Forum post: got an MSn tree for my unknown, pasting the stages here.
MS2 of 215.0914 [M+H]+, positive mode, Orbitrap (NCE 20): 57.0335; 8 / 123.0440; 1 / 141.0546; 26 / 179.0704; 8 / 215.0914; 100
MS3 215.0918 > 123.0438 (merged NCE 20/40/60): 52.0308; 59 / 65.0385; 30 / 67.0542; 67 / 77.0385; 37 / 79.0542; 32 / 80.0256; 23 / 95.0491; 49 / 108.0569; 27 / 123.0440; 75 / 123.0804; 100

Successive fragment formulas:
C10H15O5+ -(C3H8O3)-> C7H7O2+
Question: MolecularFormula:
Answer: C10H14O5
Question: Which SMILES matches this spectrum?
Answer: CCC(O)c1oc(=O)cc(OC)c1CO
Question: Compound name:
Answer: (-)-annularin C
